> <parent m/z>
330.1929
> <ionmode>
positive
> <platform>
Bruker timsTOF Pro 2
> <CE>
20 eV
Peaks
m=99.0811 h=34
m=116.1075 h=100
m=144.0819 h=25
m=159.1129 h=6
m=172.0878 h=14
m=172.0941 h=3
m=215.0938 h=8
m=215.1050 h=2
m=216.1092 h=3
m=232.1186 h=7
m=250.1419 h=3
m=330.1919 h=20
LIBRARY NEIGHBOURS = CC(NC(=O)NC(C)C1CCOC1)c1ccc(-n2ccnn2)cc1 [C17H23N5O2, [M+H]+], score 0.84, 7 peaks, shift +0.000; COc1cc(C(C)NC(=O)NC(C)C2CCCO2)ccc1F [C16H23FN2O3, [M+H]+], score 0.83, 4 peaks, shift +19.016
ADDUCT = [M+H]+
CANDIDATE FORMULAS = C17H23N5O2 (+1.4 ppm), C12H26F3N5S (-1.5 ppm), C14H29F2NO3S (+6.1 ppm); 26 CHNOPSFCl formulas within 10 ppm
FORMULA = C17H23N5O2
FRAGMENTS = 172.0878 C10H10N3+, 116.1075 C6H14NO+, 99.0811 C6H11O+
SMILES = CC(NC(=O)NCC1(C)CCCO1)c1ccc(-n2ccnn2)cc1
